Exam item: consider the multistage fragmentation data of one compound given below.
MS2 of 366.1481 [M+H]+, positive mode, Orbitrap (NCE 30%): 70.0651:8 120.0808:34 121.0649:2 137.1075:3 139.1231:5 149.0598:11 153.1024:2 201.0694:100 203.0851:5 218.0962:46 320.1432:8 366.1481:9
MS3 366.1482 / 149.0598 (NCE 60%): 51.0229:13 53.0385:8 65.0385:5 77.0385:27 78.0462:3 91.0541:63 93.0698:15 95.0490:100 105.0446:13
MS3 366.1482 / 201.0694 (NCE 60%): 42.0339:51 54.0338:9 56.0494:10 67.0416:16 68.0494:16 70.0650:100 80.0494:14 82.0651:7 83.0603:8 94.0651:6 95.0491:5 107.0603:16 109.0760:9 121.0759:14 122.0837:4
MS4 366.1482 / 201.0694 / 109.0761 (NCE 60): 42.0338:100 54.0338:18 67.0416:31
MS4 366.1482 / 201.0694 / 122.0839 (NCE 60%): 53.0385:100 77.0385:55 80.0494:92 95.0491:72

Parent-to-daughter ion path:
C17H24N3O4S+, minus C8H15N3O2S gives C9H9O2+
C17H24N3O4S+, minus C9H11NO2 gives C8H13N2O2S+, minus C2H4O2S gives C6H9N2+
C17H24N3O4S+, minus C9H11NO2 gives C8H13N2O2S+, minus CH3O2S gives C7H10N2+
Question: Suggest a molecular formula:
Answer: C17H23N3O4S
Question: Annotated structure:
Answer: CCc1nn(C)c(CC)c1S(=O)(=O)NC(C(=O)O)c1cccc(C)c1
